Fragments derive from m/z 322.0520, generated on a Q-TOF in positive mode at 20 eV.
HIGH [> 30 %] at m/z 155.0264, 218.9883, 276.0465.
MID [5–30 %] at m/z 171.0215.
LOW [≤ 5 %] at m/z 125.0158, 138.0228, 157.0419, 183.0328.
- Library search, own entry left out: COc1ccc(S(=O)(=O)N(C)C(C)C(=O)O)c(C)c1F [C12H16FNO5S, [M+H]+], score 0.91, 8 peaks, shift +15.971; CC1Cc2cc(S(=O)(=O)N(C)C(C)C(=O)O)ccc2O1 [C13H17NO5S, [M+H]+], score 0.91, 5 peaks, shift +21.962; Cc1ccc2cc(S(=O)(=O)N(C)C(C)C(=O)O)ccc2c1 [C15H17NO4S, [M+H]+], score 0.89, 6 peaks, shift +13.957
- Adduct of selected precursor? [M+H]+
- Identify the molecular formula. C12H16ClNO5S
- Predicted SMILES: COc1cc(C)c(S(=O)(=O)N(C)C(C)C(=O)O)cc1Cl
